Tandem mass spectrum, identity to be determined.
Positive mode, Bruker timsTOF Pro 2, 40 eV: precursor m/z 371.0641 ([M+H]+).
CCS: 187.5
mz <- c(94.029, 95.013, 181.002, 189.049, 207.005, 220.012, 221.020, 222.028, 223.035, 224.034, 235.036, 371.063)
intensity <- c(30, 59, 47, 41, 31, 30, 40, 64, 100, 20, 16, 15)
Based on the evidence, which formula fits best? C17H14N4O2S2
Which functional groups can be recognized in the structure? thioether; furan; thiophene; pyrimidine
Best-matching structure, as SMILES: Cc1nc(SCc2noc(-c3ccco3)n2)c2c3c(sc2n1)CCC3
